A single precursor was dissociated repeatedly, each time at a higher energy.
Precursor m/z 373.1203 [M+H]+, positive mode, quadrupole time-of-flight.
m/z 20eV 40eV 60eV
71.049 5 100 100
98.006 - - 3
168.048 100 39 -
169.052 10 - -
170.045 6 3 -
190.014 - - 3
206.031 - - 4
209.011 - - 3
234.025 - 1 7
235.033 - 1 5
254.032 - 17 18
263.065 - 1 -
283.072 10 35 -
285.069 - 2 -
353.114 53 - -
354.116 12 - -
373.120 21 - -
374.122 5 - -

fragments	353.114 C17H19F2N2O2S+; 254.032 C11H8F2N2OS+; 71.049 C4H7O+
formula	C17H19F3N2O2S
smiles	CCOc1ccc(C(F)(F)F)cc1NCc1csc(C2CCCO2)n1
name	2-ethoxy-N-{[2-(oxolan-2-yl)-1,3-thiazol-4-yl]methyl}-5-(trifluoromethyl)aniline
